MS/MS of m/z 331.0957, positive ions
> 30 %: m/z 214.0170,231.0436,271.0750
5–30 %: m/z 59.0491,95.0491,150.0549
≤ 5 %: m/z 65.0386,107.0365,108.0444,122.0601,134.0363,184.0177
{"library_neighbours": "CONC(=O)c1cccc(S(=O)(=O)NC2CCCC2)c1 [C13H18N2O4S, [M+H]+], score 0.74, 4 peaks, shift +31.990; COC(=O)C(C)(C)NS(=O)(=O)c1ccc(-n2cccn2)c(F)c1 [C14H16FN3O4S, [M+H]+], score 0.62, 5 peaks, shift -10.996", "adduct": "[M+H]+", "candidate_formulas": "C13H18N2O6S (-0.4 ppm), C8H17Cl2FN8O (-0.7 ppm), C7H16F5N4O3P (+1.2 ppm), C11H20FO8P (+1.3 ppm), C13H21ClF2O3S (+4.9 ppm); 41 CHNOPSFCl formulas within 5 ppm", "formula": "C13H18N2O6S", "precursor_ion": "C13H19N2O6S+", "groups": "carboxylic acid, amide, methoxy, sulfonamide, benzene ring", "name": "3-(3-carbamoyl-4-methoxybenzenesulfonamido)-3-methylbutanoic acid", "smiles": "S(=O)(=O)(NC(C)(C)CC(=O)O)c1ccc(OC)c(C(N)=O)c1", "instrument": "Orbitrap ID-X", "collision_energy": "stepped or merged NCE 15/20/60"}
